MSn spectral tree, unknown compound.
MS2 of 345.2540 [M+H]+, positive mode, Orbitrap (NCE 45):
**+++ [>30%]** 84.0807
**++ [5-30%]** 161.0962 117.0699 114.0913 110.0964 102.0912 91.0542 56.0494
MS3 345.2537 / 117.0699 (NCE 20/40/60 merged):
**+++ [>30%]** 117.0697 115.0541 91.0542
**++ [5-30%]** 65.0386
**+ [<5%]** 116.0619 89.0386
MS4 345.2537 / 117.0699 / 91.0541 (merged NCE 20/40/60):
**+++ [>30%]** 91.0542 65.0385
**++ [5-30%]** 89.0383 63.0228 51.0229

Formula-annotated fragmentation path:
C21H33N2O2+, minus C12H24N2O2 gives C9H9+, minus C2H2 gives C7H7+
{"formula": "C21H32N2O2", "smiles": "COC1CCN(C2CCN(C(=O)CCCCc3ccccc3)CC2)C1"}
